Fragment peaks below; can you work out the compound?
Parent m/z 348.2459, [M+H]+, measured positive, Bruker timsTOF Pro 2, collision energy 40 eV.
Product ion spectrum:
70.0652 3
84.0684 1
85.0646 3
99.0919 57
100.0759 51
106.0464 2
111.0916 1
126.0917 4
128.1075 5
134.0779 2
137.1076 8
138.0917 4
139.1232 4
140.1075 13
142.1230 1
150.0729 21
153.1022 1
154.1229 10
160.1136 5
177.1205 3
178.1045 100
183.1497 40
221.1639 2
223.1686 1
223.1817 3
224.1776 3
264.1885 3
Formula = C17H31F2N3O2
Smiles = C1CN(C(CCN2CCN(C(=O)CC(C)C)CC2)C(F)F)CCO1
